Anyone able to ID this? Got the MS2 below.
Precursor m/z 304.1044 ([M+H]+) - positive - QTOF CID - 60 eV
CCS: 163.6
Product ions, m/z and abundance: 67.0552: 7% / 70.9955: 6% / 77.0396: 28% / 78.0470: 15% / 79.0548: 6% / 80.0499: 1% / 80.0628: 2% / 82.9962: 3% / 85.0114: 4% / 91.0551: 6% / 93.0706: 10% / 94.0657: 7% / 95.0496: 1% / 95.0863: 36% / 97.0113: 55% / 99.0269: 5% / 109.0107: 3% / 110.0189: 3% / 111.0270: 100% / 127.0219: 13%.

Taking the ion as [M+H]+, the neutral mass is 304.1044 - 1.0073 = 303.0971 Da.
Formula: C13H21NO3S2, +2.8 ppm, RDBE 4 (one of 40 candidates at 10 ppm).
The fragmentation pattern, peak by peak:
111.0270 C6H7S+, loss of C7H15NO3S
97.0113 C5H5S+, loss of C8H17NO3S
95.0863 C7H11+, loss of C6H11NO3S2
78.0470 C6H6+, loss of C7H16NO3S2
77.0396 C6H5+, loss of C7H17NO3S2
The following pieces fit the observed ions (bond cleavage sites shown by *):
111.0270 *c1cc(C)sc1C
95.0863 *CC1CCCCC1*
Spectrum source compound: Cc1cc(S(=O)(=O)NC2CCCCC2CO)c(C)s1, C13H21NO3S2.
